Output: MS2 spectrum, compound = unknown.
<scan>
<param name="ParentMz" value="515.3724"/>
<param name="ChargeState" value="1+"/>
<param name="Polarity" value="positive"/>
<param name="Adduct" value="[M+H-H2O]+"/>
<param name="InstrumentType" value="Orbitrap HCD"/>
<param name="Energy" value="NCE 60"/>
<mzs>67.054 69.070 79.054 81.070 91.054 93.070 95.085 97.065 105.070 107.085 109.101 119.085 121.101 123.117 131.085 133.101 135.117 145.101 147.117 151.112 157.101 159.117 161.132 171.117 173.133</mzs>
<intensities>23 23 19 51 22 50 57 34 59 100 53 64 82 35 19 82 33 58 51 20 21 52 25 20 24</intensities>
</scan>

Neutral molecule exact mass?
532.3764
Ion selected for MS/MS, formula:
C32H51O5+
Peak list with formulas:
145.101 C11H13+, 133.101 C10H13+, 121.101 C9H13+, 119.085 C9H11+, 109.101 C8H13+, 107.085 C8H11+, 105.070 C8H9+, 95.085 C7H11+
Annotate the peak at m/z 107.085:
C8H11+
Determine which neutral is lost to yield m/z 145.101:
C21H38O5
Proposed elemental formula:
C32H52O6
Unsaturation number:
7
Compound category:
Triterpenoids
Which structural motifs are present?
ester; ketone; alcohol; steroid-type tetracycle
Candidate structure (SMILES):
CC(=O)OC(C(O)CC(C)C1=C2CC(O)C3C4(C)CCC(=O)C(C)(C)C4CCC3(C)C2(C)CC1)C(C)(C)O
What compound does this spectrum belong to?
alisol A 24-acetate
